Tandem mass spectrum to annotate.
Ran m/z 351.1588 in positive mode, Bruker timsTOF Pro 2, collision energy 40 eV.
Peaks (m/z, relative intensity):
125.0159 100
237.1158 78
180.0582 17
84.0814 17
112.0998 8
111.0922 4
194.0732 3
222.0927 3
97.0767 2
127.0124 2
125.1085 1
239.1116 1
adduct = [M+H]+
formula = C17H23ClN4O2
smiles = COCc1noc(C(C)N2CCN(Cc3ccc(Cl)cc3)CC2)n1
